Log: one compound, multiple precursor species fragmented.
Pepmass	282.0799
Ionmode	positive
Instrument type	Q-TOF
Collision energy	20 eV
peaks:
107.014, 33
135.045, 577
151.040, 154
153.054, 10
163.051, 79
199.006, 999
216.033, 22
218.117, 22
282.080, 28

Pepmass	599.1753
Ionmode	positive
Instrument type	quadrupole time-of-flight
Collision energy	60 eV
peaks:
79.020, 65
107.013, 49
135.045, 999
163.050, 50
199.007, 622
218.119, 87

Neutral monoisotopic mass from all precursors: 299.0832 from 282.0799 as [M+H-H2O]+; 299.0840 from 599.1753 as [2M+H]+.
What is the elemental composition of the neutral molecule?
C13H17NO5S
Assign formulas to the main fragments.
from the [2M+H]+ precursor, 199.007 C8H7O4S+; 135.045 C8H7O2+; 107.013 C6H3O2+
Structural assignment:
O=S(=O)(NCC1(O)CCC1)c1ccc2c(c1)OCCO2
